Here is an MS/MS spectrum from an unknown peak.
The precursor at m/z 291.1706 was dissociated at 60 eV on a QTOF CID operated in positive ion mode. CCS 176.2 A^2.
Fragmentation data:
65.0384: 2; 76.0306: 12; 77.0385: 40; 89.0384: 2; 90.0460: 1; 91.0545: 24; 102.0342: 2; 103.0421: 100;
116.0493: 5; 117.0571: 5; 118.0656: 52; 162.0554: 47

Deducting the [M+H]+ adduct from the precursor gives 291.1706 - 1.0073 = 290.1633 Da.
14 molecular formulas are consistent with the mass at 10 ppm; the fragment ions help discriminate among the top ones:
C16H22N2O3 +1.0 ppm, 95%
C9H19FN8O2 +6.3 ppm, 65%
C14H19FN6 -7.6 ppm, 84%
m/z 162.0554: C9H8NO2+ (C16H22N2O3); unassigned (C14H19FN6).
In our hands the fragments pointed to C16H22N2O3: +1.0 ppm, RDBE 7.
Main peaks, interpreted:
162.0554 C9H8NO2+, loss of C7H15NO
118.0656 C8H8N+, loss of C8H15NO3
103.0421 C7H5N+, loss of C9H18NO3
91.0545 C7H7+, loss of C9H16N2O3; benzyl/tropylium
77.0385 C6H5+, loss of C10H18N2O3; phenyl
Pieces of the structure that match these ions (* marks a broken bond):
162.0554 *Cc1ccc2c(c1)oc(=O)n2C
So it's Cn1c(=O)oc2cc(CNCC3CCC(C)(C)O3)ccc21, which fits C16H22N2O3.
